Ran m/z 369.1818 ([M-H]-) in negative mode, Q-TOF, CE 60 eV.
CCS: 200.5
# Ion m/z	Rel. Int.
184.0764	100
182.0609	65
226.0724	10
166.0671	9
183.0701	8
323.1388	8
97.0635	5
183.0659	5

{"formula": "C21H26N2O4", "smiles": "COc1ccccc1Nc1ccccc1C(=O)NCC1(OC)CCOCC1", "name": "N-[(4-methoxyoxan-4-yl)methyl]-2-[(2-methoxyphenyl)amino]benzamide"}
